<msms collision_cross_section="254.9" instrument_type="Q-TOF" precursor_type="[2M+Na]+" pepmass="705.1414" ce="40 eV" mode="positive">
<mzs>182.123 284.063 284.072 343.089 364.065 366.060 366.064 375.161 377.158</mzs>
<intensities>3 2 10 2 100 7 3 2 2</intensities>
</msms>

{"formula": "C15H19NO4S2", "fragments": "364.065 C15H19NNaO4S2+, 284.072 C14H15NNaO2S+", "name": "N-(2-methanesulfonyl-2-methylpropyl)-5-(5-methylfuran-2-yl)thiophene-2-carboxamide", "smiles": "Cc1ccc(-c2ccc(C(=O)NCC(C)(C)S(C)(=O)=O)s2)o1"}
